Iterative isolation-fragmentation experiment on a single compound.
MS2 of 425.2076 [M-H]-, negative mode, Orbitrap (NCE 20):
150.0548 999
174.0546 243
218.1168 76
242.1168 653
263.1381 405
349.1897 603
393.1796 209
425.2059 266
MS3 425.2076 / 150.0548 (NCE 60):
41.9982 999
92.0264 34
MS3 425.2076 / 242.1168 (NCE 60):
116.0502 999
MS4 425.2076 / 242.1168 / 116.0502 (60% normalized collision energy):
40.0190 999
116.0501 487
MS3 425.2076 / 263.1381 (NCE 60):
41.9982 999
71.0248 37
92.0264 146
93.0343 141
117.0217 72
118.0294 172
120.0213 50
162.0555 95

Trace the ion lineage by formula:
C24H29N2O5-, minus C9H13NO3 gives C15H16NO2-, minus C7H10O2 gives C8H6N-
C24H29N2O5-, minus C10H10O2 gives C14H19N2O3-
Formula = C24H30N2O5
Smiles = COC(=O)C(Cc1ccccc1)NC(=O)C(CC(C)C)NC(=O)c1ccc(OC)cc1
